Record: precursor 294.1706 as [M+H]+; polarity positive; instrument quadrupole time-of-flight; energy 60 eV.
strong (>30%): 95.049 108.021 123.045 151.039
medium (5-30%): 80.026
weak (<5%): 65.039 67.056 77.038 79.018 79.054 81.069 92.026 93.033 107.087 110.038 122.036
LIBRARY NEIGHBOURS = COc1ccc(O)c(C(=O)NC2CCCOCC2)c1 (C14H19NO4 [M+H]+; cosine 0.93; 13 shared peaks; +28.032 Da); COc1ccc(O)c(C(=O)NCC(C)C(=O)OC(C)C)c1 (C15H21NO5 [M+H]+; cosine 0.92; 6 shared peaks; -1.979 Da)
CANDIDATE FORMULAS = C16H23NO4 (+2.1 ppm), C14H20FN5O (-6.4 ppm), C17H24FNS (+6.7 ppm), C16H24ClN3 (-8.7 ppm); 14 CHNOPSFCl formulas within 10 ppm
FORMULA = C16H23NO4
FRAGMENTS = 151.039 C8H7O3+, 123.045 C7H7O2+, 95.049 C6H7O+
DIAGNOSTIC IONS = 77.038 = phenyl
SMILES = COc1ccc(O)c(C(=O)NCCC2CCOC(C)C2)c1
NAME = 2-hydroxy-5-methoxy-N-[2-(2-methyloxan-4-yl)ethyl]benzamide
